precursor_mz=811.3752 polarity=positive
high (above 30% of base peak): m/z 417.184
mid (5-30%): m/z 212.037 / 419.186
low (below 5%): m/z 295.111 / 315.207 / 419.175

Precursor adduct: [2M+Na]+
What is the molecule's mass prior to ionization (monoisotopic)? 394.1926
Based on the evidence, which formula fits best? C20H30N2O4S
Elucidated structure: Cc1ccc(OC2CCN(C(=O)NCC3(CS(C)(=O)=O)CC3)CC2)cc1C
MS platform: Bruker timsTOF Pro 2
Energy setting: 60 eV
CCS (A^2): 285.0
